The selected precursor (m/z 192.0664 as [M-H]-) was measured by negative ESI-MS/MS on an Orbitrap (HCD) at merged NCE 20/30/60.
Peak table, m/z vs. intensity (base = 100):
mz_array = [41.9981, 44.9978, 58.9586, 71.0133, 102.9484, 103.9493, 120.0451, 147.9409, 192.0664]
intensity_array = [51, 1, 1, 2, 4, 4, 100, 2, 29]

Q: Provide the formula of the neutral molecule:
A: C10H11NO3
Q: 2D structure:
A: O=C(O)CCNC(=O)c1ccccc1
Q: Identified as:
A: Betamipron
